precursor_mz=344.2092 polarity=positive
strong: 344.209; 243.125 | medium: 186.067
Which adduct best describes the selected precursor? [M+H]+. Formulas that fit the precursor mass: C18H25N5O2 (+3.2 ppm), C10H29N7O4S (+5.1 ppm), C12H30ClN5O4 (+9.6 ppm); 27 CHNOPSFCl formulas within 10 ppm. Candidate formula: C18H25N5O2. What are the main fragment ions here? 243.125 C13H15N4O+; 186.067 C10H8N3O+. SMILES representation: Cc1nc(-c2cccc(C(=O)NCC(C)N3CCOCC3C)c2)n[nH]1. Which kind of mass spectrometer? Bruker timsTOF Pro 2. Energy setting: 20 eV.
